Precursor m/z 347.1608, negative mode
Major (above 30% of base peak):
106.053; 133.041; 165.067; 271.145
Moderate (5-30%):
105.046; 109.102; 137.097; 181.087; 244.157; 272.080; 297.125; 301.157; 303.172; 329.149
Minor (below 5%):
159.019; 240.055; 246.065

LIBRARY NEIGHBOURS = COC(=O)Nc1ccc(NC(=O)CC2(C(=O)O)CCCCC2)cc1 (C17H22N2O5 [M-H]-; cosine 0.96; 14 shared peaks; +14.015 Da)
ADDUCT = [M-H]-
FORMULA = C18H24N2O5
NEUTRAL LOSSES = H2O (water) to 329.149; CO2 (carbon dioxide) to 303.172
SMILES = c1(NC(=O)OC)ccc(NC(=O)CC2(C(=O)O)CCCCCC2)cc1
INSTRUMENT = Bruker timsTOF Pro 2
COLLISION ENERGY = 40 eV
CCS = 256.2
